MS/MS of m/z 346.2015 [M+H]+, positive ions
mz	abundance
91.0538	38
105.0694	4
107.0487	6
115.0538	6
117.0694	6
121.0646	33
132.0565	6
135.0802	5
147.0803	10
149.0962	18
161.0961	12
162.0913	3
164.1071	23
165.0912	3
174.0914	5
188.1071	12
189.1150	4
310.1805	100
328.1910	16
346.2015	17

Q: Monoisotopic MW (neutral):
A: 345.1940
Q: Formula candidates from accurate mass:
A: C12H29ClFN5O3 (-0.2 ppm), C20H27NO4 (+0.6 ppm), C15H30F3NO2S (-2.1 ppm); 15 CHNOPSFCl formulas within 5 ppm
Q: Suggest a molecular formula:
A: C20H27NO4
Q: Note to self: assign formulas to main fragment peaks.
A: 310.1805 C20H24NO2+, 164.1071 C10H14NO+, 149.0962 C10H13O+, 121.0646 C8H9O+, 91.0538 C7H7+
Q: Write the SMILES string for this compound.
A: COc1ccc(C(O)C(C)NC(C)C(O)c2ccc(OC)cc2)cc1
Q: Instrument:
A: Orbitrap ID-X
Q: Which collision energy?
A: merged NCE 20/30/60
